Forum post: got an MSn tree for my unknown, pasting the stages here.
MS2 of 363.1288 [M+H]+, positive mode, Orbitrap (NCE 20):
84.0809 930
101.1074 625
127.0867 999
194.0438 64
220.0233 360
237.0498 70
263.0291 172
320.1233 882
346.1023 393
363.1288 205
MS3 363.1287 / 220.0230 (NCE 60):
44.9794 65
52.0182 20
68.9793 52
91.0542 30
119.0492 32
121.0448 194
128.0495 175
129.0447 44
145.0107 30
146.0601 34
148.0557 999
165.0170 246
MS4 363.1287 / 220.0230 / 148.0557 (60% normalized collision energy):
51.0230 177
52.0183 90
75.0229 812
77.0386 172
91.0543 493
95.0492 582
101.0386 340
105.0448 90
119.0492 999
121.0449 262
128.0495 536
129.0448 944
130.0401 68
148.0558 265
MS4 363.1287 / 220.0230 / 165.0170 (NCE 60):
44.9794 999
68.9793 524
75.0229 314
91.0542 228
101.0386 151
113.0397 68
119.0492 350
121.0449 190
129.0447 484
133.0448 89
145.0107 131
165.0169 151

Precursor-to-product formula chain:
C17H20FN4O2S+, minus C6H13N3O gives C11H7FNOS+, minus C2HNO gives C9H6FS+
1. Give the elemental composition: C17H19FN4O2S
2. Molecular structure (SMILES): C1CNCC(NC(=O)c2sc(-c3cccc(F)c3)cc2NC(N)=O)C1
